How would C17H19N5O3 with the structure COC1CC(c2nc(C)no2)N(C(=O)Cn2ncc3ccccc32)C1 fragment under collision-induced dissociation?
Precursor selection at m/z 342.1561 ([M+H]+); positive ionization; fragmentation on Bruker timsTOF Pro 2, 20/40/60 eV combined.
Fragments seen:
77.0389(14)
100.0760(6)
103.0545(16)
104.0504(11)
131.0608(100)
184.1090(3)
196.1086(11)
258.1244(8)
342.1565(36)
Collision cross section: 180.4
